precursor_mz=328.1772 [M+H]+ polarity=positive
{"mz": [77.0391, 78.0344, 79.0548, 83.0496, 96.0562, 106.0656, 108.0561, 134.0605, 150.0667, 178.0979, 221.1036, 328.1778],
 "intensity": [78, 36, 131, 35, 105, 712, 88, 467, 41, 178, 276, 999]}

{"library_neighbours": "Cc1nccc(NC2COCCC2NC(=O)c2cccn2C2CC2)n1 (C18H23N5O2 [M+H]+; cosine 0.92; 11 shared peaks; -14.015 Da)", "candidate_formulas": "C17H21N5O2 (+1.2 ppm), C14H22FN5O3 (-2.3 ppm), C12H19F2N9 (-9.9 ppm); 30 CHNOPSFCl formulas within 10 ppm", "formula": "C17H21N5O2", "smiles": "O=C(NC1CCOCC1Nc1ccncn1)c1cccn1C1CC1", "instrument": "Bruker timsTOF Pro 2", "collision_energy": "20/40/60 eV combined", "ccs": "183.3"}
